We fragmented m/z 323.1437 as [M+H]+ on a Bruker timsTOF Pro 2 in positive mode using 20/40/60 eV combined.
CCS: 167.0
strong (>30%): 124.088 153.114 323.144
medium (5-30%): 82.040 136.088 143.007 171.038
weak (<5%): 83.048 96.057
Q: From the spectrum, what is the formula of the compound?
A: C16H20ClFN4
Q: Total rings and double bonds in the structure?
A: 8
Q: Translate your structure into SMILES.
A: CC(C)(NCc1nnc2n1CCCC2)c1cccc(Cl)c1F
